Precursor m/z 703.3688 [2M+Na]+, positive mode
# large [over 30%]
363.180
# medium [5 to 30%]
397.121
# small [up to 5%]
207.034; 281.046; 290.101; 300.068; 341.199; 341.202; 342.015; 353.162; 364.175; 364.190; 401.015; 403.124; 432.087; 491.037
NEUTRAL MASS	340.1899
FORMULA	C19H24N4O2
SMILES	O=C(CCN1CCN(C(=O)c2cccc3cc[nH]c23)CC1)NC1CC1
NAME	N-cyclopropyl-3-[4-(1H-indole-7-carbonyl)piperazin-1-yl]propanamide
INSTRUMENT	Bruker timsTOF Pro 2
COLLISION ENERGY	20/40/60 eV combined
CCS	249.5
